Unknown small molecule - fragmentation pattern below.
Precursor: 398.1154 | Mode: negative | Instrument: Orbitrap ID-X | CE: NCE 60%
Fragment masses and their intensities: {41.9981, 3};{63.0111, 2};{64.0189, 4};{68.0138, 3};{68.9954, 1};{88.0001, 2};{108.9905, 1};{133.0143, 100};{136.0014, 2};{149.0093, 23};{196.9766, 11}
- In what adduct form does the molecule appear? [M-H]-
- Empirical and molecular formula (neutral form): C18H20F3N3O2S
- Candidate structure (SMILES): Cc1ccc2c(c1)C1CN(C)CCC1N2S(=O)(=O)c1c[nH]c(C(F)(F)F)c1
